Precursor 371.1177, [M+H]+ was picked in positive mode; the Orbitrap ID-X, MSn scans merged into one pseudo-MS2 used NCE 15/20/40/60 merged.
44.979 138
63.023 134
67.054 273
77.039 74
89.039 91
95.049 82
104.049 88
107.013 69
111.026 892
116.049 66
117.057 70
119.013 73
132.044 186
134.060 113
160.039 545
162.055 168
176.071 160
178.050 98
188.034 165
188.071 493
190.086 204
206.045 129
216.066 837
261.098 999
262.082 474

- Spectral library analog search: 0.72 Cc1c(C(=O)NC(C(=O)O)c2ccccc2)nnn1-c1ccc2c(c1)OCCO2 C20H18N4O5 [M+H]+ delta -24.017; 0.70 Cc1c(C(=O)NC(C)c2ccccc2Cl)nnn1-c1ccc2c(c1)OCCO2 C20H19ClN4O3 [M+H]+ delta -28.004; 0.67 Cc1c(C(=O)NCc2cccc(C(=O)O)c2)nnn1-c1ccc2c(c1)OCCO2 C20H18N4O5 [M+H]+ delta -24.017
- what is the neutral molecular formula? C18H18N4O3S
- Functional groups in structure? amide; benzene ring; thiophene
- Deduced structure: C1COc2cc(-n3nnc(C(=O)NC(C)c4ccsc4)c3C)ccc2O1
